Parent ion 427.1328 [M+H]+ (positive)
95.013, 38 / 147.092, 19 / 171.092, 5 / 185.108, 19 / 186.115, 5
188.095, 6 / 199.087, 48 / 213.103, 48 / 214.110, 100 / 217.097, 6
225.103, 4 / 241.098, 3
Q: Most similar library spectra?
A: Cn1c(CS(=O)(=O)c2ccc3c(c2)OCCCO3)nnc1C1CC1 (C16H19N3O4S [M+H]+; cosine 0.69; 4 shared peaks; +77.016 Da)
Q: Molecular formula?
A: C22H22N2O5S
Q: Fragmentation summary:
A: 213.103 C13H13N2O+, 199.087 C12H11N2O+, 95.013 C5H3O2+
Q: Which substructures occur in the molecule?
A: amide; methoxy; aniline nitrogen; sulfonamide; benzene ring; furan
Q: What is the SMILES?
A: COc1ccc(C)cc1S(=O)(=O)Nc1ccc2c(c1)N(C(=O)c1ccco1)CCC2
Q: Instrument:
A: Orbitrap ID-X
Q: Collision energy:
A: NCE 60%
